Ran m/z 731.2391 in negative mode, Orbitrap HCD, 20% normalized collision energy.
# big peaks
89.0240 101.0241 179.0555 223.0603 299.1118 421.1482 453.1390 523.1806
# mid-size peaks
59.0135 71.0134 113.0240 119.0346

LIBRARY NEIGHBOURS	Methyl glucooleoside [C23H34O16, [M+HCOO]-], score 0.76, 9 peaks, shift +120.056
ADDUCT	[M+HCOO]-
FORMULA	C31H42O17
FRAGMENTS	523.1806 C25H31O12-; 453.1390 C21H25O11-; 421.1482 C21H25O9-; 299.1118 C14H19O7-; 223.0603 C11H11O5-; 179.0555 C6H11O6-; 101.0241 C4H5O3-; 89.0240 C3H5O3-
DIAGNOSTIC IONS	113.0240 = hexuronic-acid or hexose ring fragment; 59.0135 = acetate or sugar cross-ring ion
NP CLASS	Terpenoids; Monoterpenoids
SMILES	OC1C(O)C(CO)OC(OC2OC=C(C(=O)OC)C(CC(=O)OCC3OC(OCCc4ccc(O)cc4)C(O)C(O)C3O)C2=CC)C1O
NAME	Nuezhenide
